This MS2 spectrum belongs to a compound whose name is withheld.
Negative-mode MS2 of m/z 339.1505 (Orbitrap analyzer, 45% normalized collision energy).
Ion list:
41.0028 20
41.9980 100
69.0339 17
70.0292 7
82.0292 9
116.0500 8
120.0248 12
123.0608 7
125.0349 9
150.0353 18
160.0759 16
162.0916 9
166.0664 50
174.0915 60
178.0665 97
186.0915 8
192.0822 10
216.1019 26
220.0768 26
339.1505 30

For [M-H]- the neutral molecule weighs 339.1505 + 1.0073 = 340.1578.
5 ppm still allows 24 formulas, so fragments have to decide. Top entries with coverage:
C10H19F3N8O2 -1.6 ppm, 70%
C13H18F2N8O +1.8 ppm, 88%
C13H29N2O4PS -2.3 ppm, 68%
C15H24N4O3S +2.5 ppm, 88%
C20H21FN2O2 -2.7 ppm, 100%
Best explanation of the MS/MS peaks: C20H21FN2O2 (-2.7 ppm, RDBE 11).
Diagnostic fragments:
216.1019 C13H14NO2-, loss of C7H6FN
174.0915 C11H12NO-, loss of C9H8FNO
69.0339 C4H5O-, loss of C16H15FN2O
41.9980 CNO-, loss of C19H20FNO; cyanate
41.0028 C2HO-, loss of C18H19FN2O
Fragment-to-structure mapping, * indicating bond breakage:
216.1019 *C(=O)C1CC(=O)N(Cc2ccc(C)cc2)C1
With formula C20H21FN2O2, the structure that explains the spectrum is Cc1ccc(CN2CC(C(=O)CNc3ccc(F)cc3)CC2=O)cc1.
